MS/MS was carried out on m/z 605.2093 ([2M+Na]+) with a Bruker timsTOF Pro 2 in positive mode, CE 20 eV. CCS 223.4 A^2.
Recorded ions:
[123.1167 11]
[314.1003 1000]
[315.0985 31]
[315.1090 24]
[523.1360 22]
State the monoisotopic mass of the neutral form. 291.1107. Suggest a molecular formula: C15H17NO5. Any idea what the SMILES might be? O=C(O)C1CN(C(=O)Cc2ccc3c(c2)CCO3)CCO1.
